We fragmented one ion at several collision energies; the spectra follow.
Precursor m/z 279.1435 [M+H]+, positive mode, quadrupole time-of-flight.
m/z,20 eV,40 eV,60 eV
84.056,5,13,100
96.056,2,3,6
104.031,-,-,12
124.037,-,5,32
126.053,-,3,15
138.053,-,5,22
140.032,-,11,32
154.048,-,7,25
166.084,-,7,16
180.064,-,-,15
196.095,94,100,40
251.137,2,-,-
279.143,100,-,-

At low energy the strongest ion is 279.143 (C11H18F3N4O+), but at high energy 84.056 (C3H6N3+) outgrows it.
1. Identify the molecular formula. C11H17F3N4O
2. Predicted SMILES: Cn1nncc1CN1CC(C(F)(F)F)OC(C)(C)C1
